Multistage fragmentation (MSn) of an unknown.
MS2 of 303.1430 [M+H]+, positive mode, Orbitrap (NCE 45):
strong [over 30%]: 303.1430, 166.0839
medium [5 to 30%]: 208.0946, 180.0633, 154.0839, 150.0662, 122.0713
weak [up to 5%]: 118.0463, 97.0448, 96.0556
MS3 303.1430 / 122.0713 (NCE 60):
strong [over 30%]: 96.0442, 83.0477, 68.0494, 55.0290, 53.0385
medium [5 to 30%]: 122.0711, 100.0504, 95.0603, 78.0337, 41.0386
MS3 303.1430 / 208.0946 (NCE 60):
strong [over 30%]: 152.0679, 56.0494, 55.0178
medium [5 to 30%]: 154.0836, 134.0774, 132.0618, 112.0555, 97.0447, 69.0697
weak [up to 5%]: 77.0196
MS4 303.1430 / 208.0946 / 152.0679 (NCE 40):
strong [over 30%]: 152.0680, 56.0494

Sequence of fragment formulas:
C13H18F3N4O+, minus C7H10F3NO gives C6H8N3+
C13H18F3N4O+, minus C4H5N3 gives C9H13F3NO+, minus C3H4O gives C6H9F3N+
{"formula": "C13H17F3N4O", "smiles": "O=C(C1CCc2nncn2C1)N1CCC(C(F)(F)F)CC1"}
